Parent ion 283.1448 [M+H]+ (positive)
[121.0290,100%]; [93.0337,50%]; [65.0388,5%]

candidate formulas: C10H18N8S (0.0 ppm), C17H18N2O2 (+2.5 ppm), C9H23ClN6S (-6.5 ppm); 22 CHNOPSFCl formulas within 10 ppm
formula: C17H18N2O2
smiles: O=C(c1cccc(O)c1)N1CCC(Nc2ccccc2)C1
instrument: Bruker timsTOF Pro 2
collision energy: 40 eV
ccs: 166.5
